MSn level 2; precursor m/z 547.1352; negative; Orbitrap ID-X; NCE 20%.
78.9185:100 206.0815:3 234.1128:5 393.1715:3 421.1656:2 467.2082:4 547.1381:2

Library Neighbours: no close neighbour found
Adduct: [M-H]-
Neutral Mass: 548.1423
Formula: C28H29BrN4O3
Diagnostic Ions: 78.9185 = bromide
Name: Zaurategrast ethyl ester
Smiles: CCOC(=O)C(Cc1ccc(Nc2nccc3ccncc23)cc1)NC1=C(Br)C(=O)C12CCCCC2
